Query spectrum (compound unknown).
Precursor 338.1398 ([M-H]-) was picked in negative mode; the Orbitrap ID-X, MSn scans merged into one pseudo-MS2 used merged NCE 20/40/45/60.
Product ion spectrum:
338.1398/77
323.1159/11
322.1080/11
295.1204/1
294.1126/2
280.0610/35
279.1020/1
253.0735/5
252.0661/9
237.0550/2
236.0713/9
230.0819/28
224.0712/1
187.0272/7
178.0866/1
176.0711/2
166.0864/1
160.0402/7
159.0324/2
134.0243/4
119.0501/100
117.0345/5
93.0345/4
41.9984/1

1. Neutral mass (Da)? 339.1471
2. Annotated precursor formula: C20H20NO4-
3. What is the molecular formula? C20H21NO4
4. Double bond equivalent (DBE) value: 11
5. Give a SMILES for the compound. c1cc(OC)ccc1C1CC(=O)c2cc(NC(=O)CCC)ccc2O1
